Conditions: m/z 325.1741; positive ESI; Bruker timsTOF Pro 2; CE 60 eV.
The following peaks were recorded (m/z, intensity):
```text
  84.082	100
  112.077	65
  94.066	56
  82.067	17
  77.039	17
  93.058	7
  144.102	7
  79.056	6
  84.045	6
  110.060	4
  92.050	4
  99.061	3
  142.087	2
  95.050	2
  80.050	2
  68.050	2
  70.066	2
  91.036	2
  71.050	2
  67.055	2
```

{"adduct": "[M+H]+", "formula": "C14H23F3N2O3", "smiles": "CCC(C)C(NC(=O)N1CCC(C(=O)OC)CC1)C(F)(F)F"}
